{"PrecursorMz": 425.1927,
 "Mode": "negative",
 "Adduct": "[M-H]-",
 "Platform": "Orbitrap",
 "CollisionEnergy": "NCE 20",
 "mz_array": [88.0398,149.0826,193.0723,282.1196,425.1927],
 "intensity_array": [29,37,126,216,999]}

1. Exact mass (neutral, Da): 426.2016
2. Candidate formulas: C19H28F2N6OS (-3.2 ppm), C21H26N6O4 (-3.7 ppm), C21H32ClFN4S (-4.8 ppm); 66 CHNOPSFCl formulas within 5 ppm
3. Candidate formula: C21H26N6O4
4. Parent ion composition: C21H25N6O4-
5. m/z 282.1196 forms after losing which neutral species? C10H9N
6. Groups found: carboxylic acid, amide, primary amine, benzene ring, indole, imidazole
7. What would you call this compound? His-[D-2-ME-Trp]-Ala
8. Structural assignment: Cc1[nH]c2ccccc2c1CC(NC(=O)C(N)Cc1cnc[nH]1)C(=O)NC(C)C(=O)O
